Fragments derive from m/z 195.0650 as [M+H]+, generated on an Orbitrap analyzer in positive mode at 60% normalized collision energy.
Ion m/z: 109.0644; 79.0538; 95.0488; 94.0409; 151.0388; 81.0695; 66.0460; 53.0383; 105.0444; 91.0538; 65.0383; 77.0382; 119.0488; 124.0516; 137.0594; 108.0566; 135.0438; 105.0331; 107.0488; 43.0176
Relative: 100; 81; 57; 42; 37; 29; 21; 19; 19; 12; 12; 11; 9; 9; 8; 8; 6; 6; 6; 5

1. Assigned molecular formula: C10H10O4
2. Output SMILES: COc1cc2c(c(OC)c1)C(=O)OC2
3. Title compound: 5,7-Dimethoxyphthalide
4. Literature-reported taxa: Helichrysum italicum
